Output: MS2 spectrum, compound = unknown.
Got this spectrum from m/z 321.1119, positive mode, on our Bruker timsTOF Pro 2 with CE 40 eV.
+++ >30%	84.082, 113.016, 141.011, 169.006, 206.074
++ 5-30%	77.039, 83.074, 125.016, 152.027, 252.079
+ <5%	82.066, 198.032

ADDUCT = [M+H]+
PRECURSOR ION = C15H18ClN4O2+
FORMULA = C15H17ClN4O2
RDBE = 9
SMILES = O=C(O)C(c1cccc(Cl)c1)N1CCCC(n2cncn2)C1
